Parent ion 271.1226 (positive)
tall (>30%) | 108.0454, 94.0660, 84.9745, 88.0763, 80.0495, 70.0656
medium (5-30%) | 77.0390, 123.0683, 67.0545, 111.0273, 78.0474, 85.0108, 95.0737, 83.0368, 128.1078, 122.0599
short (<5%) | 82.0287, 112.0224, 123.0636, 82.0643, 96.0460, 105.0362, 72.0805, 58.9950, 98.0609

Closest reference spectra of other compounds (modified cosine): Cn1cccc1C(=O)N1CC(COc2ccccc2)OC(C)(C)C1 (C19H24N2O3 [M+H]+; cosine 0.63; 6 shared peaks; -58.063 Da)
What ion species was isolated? [M+H]+
Possible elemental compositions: C9H12F2N8 (+0.1 ppm), C11H18N4O2S (+1.0 ppm), C6H13F3N8O (-4.1 ppm), C8H16F2N4O4 (+5.0 ppm), C18H19Cl (-8.2 ppm); 23 CHNOPSFCl formulas within 10 ppm
Which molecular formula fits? C11H18N4O2S
Which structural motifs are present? amide; tertiary amine; morpholine
Resolved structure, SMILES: C(=O)(NCC(C)(C)N1CCOCC1)c1cnns1
MS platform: Bruker timsTOF Pro 2
Energy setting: 60 eV
CCS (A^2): 160.7
